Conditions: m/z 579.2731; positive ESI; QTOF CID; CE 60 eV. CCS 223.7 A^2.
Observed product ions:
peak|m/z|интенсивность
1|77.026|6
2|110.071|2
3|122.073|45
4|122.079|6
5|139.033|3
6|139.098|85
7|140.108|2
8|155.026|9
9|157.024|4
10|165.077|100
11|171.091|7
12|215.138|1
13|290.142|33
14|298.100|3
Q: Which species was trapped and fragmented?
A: [2M+H]+
Q: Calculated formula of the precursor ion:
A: C28H33F2N10O2+
Q: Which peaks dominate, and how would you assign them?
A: 290.142 C14H17FN5O+; 165.077 C7H9N4O+; 139.098 C6H11N4+
Q: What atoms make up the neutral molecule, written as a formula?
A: C14H16FN5O
Q: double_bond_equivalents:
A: 9
Q: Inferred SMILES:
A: O=C(NCc1cccc(F)c1)NCc1nnc2n1CCC2
